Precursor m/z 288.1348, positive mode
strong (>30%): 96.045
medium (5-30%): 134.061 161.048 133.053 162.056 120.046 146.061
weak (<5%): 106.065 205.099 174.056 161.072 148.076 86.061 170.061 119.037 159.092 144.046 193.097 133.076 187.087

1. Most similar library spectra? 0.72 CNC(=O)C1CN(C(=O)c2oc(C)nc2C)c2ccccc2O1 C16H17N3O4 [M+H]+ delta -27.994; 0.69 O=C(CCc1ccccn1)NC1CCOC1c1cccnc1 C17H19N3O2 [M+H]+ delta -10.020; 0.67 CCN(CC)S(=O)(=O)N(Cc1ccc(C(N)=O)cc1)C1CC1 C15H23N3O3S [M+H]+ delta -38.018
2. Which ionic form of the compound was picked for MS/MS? [M+H]+
3. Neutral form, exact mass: 287.1270
4. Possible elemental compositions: C10H20F3N3OS (-1.4 ppm), C15H17N3O3 (+1.9 ppm), C10H17F4N3O2 (+6.4 ppm), C12H21N3O3S (-9.9 ppm); 28 CHNOPSFCl formulas within 10 ppm
5. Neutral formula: C15H17N3O3
6. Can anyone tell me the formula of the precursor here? C15H18N3O3+
7. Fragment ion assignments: 162.056 C9H8NO2+; 161.048 C9H7NO2+; 146.061 C9H8NO+; 134.061 C8H8NO+; 133.053 C8H7NO+; 120.046 C7H6NO+; 106.065 C7H8N+; 96.045 C5H6NO+
8. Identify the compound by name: N-methyl-4-[(2-methyl-1,3-oxazol-5-yl)methyl]-3,4-dihydro-2H-1,4-benzoxazine-2-carboxamide
9. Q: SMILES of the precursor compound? CNC(=O)C1CN(Cc2cnc(C)o2)c2ccccc2O1
10. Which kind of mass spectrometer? Bruker timsTOF Pro 2
11. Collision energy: 40 eV
12. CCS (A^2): 163.2
